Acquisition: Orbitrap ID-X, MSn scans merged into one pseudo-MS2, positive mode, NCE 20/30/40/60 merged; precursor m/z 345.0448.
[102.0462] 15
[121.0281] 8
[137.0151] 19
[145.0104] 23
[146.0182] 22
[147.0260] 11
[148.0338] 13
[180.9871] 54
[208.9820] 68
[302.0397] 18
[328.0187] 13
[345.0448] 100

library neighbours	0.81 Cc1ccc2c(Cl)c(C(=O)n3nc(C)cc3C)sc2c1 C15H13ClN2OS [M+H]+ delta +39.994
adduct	[M+H]+
candidate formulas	C7H17Cl2F2N4O3P (-2.4 ppm), C17H13ClN2O2S (-3.2 ppm), C14H16O6S2 (-3.8 ppm), C9H15Cl2FN6OS (-4.0 ppm); 60 CHNOPSFCl formulas within 5 ppm
formula	C17H13ClN2O2S
fragments	328.0187 C17H11ClNO2S+; 302.0397 C16H13ClNOS+; 208.9820 C10H6ClOS+; 180.9871 C9H6ClS+; 148.0338 C9H8S+; 147.0260 C9H7S+; 146.0182 C9H6S+; 145.0104 C9H5S+
smiles	Cc1ccc2c(Cl)c(C(=O)Nc3ccc(C(N)=O)cc3)sc2c1
name	N-(4-carbamoylphenyl)-3-chloro-6-methyl-1-benzothiophene-2-carboxamide
